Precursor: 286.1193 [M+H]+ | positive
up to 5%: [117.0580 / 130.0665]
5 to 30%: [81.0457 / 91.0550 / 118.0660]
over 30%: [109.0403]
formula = C15H15N3O3
smiles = Cc1c[nH]nc1C(=O)N1CC(CC(=O)O)c2ccccc21
instrument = Bruker timsTOF Pro 2
collision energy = 60 eV
ccs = 161.4
